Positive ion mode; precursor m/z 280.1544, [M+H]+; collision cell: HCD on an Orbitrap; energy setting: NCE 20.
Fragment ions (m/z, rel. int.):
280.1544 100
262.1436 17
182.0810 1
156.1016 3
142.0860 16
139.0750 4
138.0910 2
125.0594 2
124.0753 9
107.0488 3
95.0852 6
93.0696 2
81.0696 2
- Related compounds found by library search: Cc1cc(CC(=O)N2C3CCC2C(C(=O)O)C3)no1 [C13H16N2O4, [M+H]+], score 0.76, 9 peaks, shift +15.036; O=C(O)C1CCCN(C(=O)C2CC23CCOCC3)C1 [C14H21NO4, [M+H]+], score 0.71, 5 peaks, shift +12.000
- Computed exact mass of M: 279.1471
- Which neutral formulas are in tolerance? C15H21NO4 (+0.2 ppm), C13H23F2NOS (+1.0 ppm), C9H22N5O3P (+3.9 ppm), C8H18F5N5 (-4.0 ppm), C16H17N5 (-4.6 ppm); 8 CHNOPSFCl formulas within 5 ppm
- Which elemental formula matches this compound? C15H21NO4
- Write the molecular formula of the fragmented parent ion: C15H22NO4+
- Fragment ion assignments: 262.1436 C15H20NO3+, 142.0860 C7H12NO2+, 124.0753 C7H10NO+
- Present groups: carboxylic acid; amide
- Identify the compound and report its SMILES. O=C(NC1CC=CCC1C(=O)O)C1CCC2CC1CO2
